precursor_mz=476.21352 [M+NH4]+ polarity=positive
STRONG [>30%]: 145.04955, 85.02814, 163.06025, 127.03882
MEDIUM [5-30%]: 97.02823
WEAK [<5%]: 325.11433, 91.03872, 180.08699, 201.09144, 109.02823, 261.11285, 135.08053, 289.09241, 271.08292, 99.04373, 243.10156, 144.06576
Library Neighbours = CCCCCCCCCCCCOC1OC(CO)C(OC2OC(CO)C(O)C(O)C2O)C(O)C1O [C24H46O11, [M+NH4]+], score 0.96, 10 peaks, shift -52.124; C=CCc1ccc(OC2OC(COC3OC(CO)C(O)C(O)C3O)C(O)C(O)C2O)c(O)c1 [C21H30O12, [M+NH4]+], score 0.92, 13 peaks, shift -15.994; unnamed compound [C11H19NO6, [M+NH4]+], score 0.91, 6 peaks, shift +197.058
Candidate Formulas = C18H30F4N4OS2 (0.0 ppm), C12H30ClF3N8O3S (-1.1 ppm), C21H30O11 (+1.9 ppm), C24H36Cl2O2S (-3.5 ppm); 117 CHNOPSFCl formulas within 5 ppm
Formula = C21H30O11
Fragments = 163.06025 C6H11O5+; 145.04955 C6H9O4+; 127.03882 C6H7O3+; 97.02823 C5H5O2+; 85.02814 C4H5O2+
Smiles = C=CCc1ccc(OC2OC(COC3OC(CO)C(O)C(O)C3O)C(O)C(O)C2O)cc1
Name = 2-(hydroxymethyl)-6-[[3,4,5-trihydroxy-6-(4-prop-2-enylphenoxy)oxan-2-yl]methoxy]oxane-3,4,5-triol
Instrument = Orbitrap ID-X
Collision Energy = 20% (normalized)
